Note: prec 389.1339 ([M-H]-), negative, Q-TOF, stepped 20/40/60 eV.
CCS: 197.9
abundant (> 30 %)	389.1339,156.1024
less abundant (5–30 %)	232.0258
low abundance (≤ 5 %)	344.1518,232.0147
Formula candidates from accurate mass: C20H23FN2O3S (-0.4 ppm), C13H27ClN2O9 (+1.7 ppm), C28H22S (-7.8 ppm); 140 CHNOPSFCl formulas within 10 ppm. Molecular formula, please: C20H23FN2O3S. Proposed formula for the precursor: C20H22FN2O3S-. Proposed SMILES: O=C(O)CCC1CCCN(C(=O)Cc2csc(Cc3ccc(F)cc3)n2)C1. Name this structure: 3-[1-(2-{2-[(4-fluorophenyl)methyl]-1,3-thiazol-4-yl}acetyl)piperidin-3-yl]propanoic acid.
